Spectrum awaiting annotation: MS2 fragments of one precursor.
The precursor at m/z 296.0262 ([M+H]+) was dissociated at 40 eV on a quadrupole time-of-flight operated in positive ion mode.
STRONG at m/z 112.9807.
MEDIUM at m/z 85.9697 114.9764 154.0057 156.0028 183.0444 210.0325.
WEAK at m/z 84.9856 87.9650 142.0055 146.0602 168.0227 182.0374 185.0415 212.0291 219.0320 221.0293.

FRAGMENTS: 154.0057 C7H5ClNO+, 112.9807 C3HN2OS+, 84.9856 C2HN2S+
FORMULA: C12H10ClN3O2S
GROUPS: amide; benzene ring; aryl chloride
NAME: 8-chloro-2-methyl-4-(1,2,5-thiadiazole-3-carbonyl)-3,4-dihydro-2H-1,4-benzoxazine
SMILES: CC1CN(C(=O)c2cnsn2)c2cccc(Cl)c2O1
